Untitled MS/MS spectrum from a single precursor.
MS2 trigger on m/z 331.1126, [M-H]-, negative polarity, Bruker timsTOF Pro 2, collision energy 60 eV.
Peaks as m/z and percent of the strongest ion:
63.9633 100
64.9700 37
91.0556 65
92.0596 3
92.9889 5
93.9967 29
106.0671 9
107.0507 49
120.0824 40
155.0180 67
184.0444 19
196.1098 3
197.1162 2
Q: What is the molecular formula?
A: C17H20N2O3S
Q: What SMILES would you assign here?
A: Cc1ccc(NC(=O)CN(C)S(=O)(=O)c2cccc(C)c2)cc1
